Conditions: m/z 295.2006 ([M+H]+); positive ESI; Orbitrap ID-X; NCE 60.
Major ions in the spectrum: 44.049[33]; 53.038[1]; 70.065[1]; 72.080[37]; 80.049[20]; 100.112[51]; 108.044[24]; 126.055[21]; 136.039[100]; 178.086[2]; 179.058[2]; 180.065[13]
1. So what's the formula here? C16H26N2O3
2. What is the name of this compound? proparacaine
3. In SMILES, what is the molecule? CCCOc1ccc(C(=O)OCCN(CC)CC)cc1N
